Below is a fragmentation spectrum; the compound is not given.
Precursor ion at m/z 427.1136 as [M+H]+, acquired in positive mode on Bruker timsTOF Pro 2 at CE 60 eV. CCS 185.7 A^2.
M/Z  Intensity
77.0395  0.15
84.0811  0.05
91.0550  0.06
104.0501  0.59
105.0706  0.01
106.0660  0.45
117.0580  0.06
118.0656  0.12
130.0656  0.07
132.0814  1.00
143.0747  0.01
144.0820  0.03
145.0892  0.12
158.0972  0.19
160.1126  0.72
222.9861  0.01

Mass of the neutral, [M+H]+ basis: 427.1136 - 1.0073 = 426.1063 Da
The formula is C21H23BrN4O (+1.9 ppm, RDBE 12).
Working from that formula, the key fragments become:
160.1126 C11H14N+, loss of C10H10BrN3O
158.0972 C11H12N+, loss of C10H12BrN3O
132.0814 C9H10N+, loss of C12H14BrN3O
106.0660 C7H8N+, loss of C14H16BrN3O
104.0501 C7H6N+, loss of C14H18BrN3O
Record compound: N-{[3-(3-bromophenyl)-1,2,4-oxadiazol-5-yl]methyl}-N-methyl-1-phenylpiperidin-4-amine [C21H23BrN4O] CN(Cc1nc(-c2cccc(Br)c2)no1)C1CCN(c2ccccc2)CC1
